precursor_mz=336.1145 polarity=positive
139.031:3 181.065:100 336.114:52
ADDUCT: [M+H]+
FORMULA: C21H18ClNO
SMILES: O=C(NCCc1cccc(Cl)c1)c1ccc(-c2ccccc2)cc1
INSTRUMENT: Orbitrap ID-X
COLLISION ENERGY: NCE 20%
